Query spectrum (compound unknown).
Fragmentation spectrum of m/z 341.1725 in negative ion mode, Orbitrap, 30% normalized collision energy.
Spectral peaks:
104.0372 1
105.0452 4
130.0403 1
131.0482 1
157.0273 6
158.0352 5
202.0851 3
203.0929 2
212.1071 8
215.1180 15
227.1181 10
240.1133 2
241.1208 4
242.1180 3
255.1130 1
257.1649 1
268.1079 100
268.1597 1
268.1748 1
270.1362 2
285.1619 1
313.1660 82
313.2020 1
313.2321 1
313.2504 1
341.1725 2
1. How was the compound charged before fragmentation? [M-H]-
2. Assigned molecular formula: C17H22N6O2
3. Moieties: amide; benzene ring
4. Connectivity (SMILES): CN(C)C(=O)c1nnn(-c2ccc(NC(=O)CC3CCCC3)cc2)n1
